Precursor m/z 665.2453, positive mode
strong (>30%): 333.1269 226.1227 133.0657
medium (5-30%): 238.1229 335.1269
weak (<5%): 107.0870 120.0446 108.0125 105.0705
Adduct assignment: [2M+H]+. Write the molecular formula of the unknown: C17H20N2O3S. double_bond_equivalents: 9. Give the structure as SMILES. Cc1cc(C)cc(C(=O)Nc2ccc(CNS(C)(=O)=O)cc2)c1. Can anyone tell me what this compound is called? N-[4-(methanesulfonamidomethyl)phenyl]-3,5-dimethylbenzamide. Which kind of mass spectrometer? Bruker timsTOF Pro 2. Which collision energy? stepped 20/40/60 eV. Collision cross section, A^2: 247.5.
